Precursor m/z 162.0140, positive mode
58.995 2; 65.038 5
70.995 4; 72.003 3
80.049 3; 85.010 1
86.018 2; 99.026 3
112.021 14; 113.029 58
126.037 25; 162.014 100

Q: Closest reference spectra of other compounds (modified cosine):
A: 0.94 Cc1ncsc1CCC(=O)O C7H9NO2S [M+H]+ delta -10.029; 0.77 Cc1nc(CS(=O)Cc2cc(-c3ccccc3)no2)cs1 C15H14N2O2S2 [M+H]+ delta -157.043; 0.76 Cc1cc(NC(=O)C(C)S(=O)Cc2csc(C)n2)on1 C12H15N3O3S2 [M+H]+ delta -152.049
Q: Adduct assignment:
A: [M+H]+
Q: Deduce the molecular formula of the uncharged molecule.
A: C6H8ClNS
Q: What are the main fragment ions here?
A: 126.037 C6H8NS+, 113.029 C5H7NS+, 112.021 C5H6NS+
Q: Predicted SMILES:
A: Cc1ncsc1CCCl
Q: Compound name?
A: Clomethiazole
Q: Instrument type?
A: Orbitrap ID-X
Q: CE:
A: stepped or merged NCE 20/45/60
